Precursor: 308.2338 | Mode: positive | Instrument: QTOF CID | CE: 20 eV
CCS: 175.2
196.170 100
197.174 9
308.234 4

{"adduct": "[M+H]+", "candidate_formulas": "C17H29N3O2 (+1.8 ppm), C16H34ClNO2 (-4.2 ppm), C10H26FN9O (+6.8 ppm), C14H33N3O2S (-9.2 ppm), C15H28F3N3 (+9.7 ppm); 9 CHNOPSFCl formulas within 10 ppm", "formula": "C17H29N3O2", "smiles": "CC(C)c1noc(C(NC2CCCCC2)C2CCOCC2)n1", "name": "N-[(oxan-4-yl)[3-(propan-2-yl)-1,2,4-oxadiazol-5-yl]methyl]cyclohexanamine"}
